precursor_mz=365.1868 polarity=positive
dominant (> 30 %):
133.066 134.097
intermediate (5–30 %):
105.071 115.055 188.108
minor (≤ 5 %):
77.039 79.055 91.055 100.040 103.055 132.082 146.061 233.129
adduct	[M+H]+
candidate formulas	C16H29ClF4O2 (+0.8 ppm), C15H29F4O3P (+1.3 ppm), C22H24N2O3 (+2.3 ppm), C16H25N6O2P (+5.1 ppm); 58 CHNOPSFCl formulas within 10 ppm
formula	C22H24N2O3
fragments	188.108 C12H14NO+; 134.097 C9H12N+; 133.066 C9H9O+; 115.055 C9H7+; 105.071 C8H9+
smiles	Cc1cccc(N2CC(C(=O)NC3c4ccccc4CC3O)CC2=O)c1C
name	1-(2,3-dimethylphenyl)-N-(2-hydroxy-2,3-dihydro-1H-inden-1-yl)-5-oxopyrrolidine-3-carboxamide
instrument	Bruker timsTOF Pro 2
collision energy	40 eV
ccs	193.9
